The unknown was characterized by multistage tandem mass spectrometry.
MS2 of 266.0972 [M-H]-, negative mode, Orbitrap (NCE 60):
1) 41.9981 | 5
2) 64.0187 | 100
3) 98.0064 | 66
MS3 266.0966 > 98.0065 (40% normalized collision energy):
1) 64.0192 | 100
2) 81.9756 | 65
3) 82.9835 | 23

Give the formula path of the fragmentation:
C12H16N3O2S- -(C8H12N2O2)-> C4H4NS-
FORMULA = C12H17N3O2S
SMILES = Cc1cnc(C(C)NC(=O)C2CCCC(=O)N2)s1
